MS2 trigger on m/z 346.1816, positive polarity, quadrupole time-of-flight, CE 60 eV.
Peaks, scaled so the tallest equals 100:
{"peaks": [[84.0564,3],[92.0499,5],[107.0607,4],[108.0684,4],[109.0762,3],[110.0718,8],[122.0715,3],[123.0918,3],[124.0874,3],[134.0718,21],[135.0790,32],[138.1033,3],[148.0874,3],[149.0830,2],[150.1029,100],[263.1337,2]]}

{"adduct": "[M+H]+", "formula": "C16H23N7S", "smiles": "Cn1cnnc1C1CCCN(c2cc(N3CCSCC3)ncn2)C1"}
